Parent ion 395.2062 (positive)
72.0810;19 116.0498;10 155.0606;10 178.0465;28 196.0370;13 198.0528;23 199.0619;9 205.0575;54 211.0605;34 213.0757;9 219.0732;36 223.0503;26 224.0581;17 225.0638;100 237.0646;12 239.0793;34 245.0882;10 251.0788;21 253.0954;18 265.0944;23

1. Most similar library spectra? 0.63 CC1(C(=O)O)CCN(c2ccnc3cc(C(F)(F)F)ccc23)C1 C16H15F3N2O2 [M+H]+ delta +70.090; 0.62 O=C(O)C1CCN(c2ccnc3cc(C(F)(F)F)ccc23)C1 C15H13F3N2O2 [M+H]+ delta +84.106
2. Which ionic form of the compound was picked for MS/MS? [M+H]+
3. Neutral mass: 394.1980
4. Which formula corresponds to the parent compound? C20H25F3N4O
5. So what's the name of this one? N-(propan-2-yl)-2-{4-[2-(trifluoromethyl)quinolin-4-yl]-1,4-diazepan-1-yl}acetamide
6. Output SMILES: CC(C)NC(=O)CN1CCCN(c2cc(C(F)(F)F)nc3ccccc23)CC1
7. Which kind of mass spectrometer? Bruker timsTOF Pro 2
8. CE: 60 eV
9. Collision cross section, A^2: 185.9
